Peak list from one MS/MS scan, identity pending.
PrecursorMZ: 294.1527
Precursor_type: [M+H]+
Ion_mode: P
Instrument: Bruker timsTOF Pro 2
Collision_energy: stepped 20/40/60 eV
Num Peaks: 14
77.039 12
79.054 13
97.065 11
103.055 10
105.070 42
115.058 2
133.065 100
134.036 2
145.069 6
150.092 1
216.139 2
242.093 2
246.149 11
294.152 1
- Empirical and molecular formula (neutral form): C16H23NO2S
- Structure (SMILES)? Cc1ccc(C(=O)NCC2(SC)CCOCC2)c(C)c1
